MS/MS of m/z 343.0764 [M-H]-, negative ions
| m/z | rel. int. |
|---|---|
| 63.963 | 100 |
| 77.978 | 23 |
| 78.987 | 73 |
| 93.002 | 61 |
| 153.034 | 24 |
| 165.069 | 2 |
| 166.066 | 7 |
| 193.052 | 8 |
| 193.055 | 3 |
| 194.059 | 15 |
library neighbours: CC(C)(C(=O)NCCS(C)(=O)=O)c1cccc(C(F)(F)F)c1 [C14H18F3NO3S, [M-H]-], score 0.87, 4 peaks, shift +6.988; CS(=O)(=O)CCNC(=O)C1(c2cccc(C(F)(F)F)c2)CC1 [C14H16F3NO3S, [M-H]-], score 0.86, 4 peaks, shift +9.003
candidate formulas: C9H18ClFN6O3S (+0.9 ppm), C17H16N2O4S (+1.7 ppm), C13H23F2O2PS2 (-2.4 ppm), C13H15F2N4O3P (-3.8 ppm); 99 CHNOPSFCl formulas within 10 ppm
formula: C17H16N2O4S
smiles: CS(=O)(=O)CCNC(=O)c1ccc2noc(-c3ccccc3)c2c1
instrument: Bruker timsTOF Pro 2
collision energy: 60 eV
ccs: 184.7
